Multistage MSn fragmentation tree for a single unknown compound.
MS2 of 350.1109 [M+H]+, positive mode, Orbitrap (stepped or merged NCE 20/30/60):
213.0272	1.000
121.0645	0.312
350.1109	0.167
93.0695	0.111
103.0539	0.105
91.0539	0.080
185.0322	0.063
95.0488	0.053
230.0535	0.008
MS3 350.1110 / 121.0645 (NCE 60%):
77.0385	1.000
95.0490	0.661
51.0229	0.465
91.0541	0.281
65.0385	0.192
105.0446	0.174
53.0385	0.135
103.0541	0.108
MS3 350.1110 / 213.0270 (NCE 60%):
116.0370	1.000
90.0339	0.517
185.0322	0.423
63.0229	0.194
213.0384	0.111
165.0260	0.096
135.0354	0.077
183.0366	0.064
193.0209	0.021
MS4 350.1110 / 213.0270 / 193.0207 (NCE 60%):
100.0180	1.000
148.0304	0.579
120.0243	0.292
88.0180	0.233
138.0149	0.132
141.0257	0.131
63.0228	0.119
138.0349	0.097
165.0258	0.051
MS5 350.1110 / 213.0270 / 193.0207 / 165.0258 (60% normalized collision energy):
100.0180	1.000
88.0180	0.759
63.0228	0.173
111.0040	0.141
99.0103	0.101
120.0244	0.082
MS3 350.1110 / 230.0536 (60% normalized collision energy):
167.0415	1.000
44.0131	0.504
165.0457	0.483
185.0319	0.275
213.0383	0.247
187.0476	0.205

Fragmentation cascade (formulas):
C17H15F3N3O2+, minus C9H6F3N3O gives C8H9O+
C17H15F3N3O2+, minus C8H11NO gives C9H4F3N2O+, minus FH gives C9H3F2N2O+, minus CO gives C8H3F2N2+
C17H15F3N3O2+, minus C8H8O gives C9H7F3N3O+
Question: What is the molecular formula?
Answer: C17H14F3N3O2
Question: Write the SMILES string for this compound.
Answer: c1cc(CCNC(=O)c2ccc3nc(C(F)(F)F)[nH]c3c2)ccc1O
